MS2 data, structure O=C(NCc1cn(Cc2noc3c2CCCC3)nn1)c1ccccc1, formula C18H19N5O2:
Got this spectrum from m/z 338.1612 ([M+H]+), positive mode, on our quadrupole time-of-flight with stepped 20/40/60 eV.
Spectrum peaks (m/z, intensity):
strong (>30%): 77.039 105.034 158.061 338.162
medium (5-30%): 79.054 91.055 104.050 108.081 130.066 136.076 161.108 189.103 310.155
weak (<5%): 81.070 179.118
